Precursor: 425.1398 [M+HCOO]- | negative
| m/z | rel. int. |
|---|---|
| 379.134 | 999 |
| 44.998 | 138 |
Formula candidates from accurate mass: C14H27ClF2O7 (+0.7 ppm), C19H20N6OS (-0.9 ppm), C17H26ClFO6 (+3.7 ppm); 58 CHNOPSFCl formulas within 5 ppm. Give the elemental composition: C19H20N6OS. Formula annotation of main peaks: 379.134 C19H19N6OS-. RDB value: 13. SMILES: O=C(CN1CCN(c2ccnc(-c3nccs3)n2)CC1)Nc1ccccc1. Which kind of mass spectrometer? Orbitrap ID-X. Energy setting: 15% (normalized).
